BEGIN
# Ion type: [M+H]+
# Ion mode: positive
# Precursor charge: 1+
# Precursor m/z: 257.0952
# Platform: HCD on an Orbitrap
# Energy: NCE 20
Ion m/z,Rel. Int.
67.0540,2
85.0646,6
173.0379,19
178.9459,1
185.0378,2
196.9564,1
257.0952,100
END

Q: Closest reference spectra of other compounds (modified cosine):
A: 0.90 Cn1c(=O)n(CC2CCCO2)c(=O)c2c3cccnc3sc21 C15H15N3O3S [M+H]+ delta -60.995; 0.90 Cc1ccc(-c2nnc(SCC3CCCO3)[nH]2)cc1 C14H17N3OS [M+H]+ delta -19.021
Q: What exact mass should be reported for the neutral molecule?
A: 256.0882
Q: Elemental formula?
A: C11H16N2O3S
Q: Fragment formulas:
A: 173.0379 C6H9N2O2S+; 85.0646 C5H9O+
Q: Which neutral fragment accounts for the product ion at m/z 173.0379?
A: C5H8O
Q: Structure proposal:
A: COC(=O)c1sc(NCC2CCCO2)nc1C
